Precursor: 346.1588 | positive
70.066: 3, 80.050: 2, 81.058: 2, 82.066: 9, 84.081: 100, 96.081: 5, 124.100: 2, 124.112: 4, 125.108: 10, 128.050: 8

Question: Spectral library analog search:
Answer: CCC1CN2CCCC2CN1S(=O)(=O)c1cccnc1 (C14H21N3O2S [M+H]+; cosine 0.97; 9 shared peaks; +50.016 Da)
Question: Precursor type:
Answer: [M+H]+
Question: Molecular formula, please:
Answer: C18H23N3O2S
Question: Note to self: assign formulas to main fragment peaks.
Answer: 128.050 C9H6N+; 125.108 C7H13N2+; 96.081 C6H10N+; 84.081 C5H10N+; 82.066 C5H8N+
Question: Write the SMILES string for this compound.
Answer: CCC1CN2CCCC2CN1S(=O)(=O)c1cccc2cnccc12
Question: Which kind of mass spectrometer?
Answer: Bruker timsTOF Pro 2
Question: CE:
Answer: 60 eV
Question: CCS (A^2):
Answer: 179.7
